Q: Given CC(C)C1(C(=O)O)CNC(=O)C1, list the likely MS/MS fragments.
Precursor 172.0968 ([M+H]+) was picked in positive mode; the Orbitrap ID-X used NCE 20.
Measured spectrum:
126.0910 100 C7H12NO+
172.0968 45 C8H14NO3+
98.0961 14 C6H12N+
69.0695 12 C5H9+
81.0695 9 C6H9+
97.0645 4 C6H9O+
69.0331 4 C4H5O+
83.0852 2 C6H11+
